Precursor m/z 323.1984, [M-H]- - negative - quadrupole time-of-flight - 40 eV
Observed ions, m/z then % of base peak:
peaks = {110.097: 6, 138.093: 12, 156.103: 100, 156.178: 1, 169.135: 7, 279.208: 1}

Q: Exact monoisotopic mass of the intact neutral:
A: 324.2049
Q: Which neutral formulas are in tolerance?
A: C18H24N6 (-1.8 ppm), C17H28N2O4 (+2.4 ppm), C12H29ClN6O2 (+5.0 ppm), C14H32N2O4S (-8.0 ppm); 22 CHNOPSFCl formulas within 10 ppm
Q: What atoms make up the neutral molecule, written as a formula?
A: C17H28N2O4
Q: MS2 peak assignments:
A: 169.135 C9H17N2O-; 156.103 C8H14NO2-; 138.093 C8H12NO-
Q: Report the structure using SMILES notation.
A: O=C(O)CCC1CCCCN1C(=O)CN1CCCCCCC1=O
